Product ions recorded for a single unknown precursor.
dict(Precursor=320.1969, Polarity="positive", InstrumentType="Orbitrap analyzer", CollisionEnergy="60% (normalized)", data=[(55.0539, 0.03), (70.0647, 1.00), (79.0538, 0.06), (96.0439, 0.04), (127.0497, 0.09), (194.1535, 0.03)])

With [M+H]+ as the ion type, we get M = 320.1969 - 1.0073 = 319.1896.
Against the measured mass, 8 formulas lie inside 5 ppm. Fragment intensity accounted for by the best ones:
C17H25N3O3 +0.1 ppm, 100%
C12H26ClN7O +2.8 ppm, 100%
C11H26N7O2P +3.3 ppm, 100%
C14H26FN3O4 -3.5 ppm, 100%
Result: C17H25N3O3 (+0.1 ppm, RDBE 7). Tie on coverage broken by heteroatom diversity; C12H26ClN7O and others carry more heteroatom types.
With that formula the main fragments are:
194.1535 C12H20NO+, loss of C5H6N2O2
127.0497 C5H7N2O2+, loss of C12H19NO
96.0439 C5H6NO+, loss of C12H20N2O2
79.0538 C6H7+, loss of C11H19N3O3
70.0647 C4H8N+, loss of C13H18N2O3; pyrrolinium (proline/pyrrolidine immonium)
Structural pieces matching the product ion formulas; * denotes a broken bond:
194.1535 *C1CCN(C(=O)CCC2CCCC2)C1
127.0497 *Oc1nccnc1OC
96.0439 *C(=O)N1CCC(*)C1
70.0647 *C1CCN(*)C1
The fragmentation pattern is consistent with C(=O)(CCC1CCCC1)N1CCC(Oc2nccnc2OC)C1, formula C17H25N3O3.
